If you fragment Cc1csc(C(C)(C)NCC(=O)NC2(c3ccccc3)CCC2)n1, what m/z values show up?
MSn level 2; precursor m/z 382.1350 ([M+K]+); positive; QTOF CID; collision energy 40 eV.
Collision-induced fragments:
Big peaks, >30% at m/z 112.075, 130.053, 142.063, 144.044, 144.079, 185.108, 229.136, 267.067.
CCS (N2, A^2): 192.8
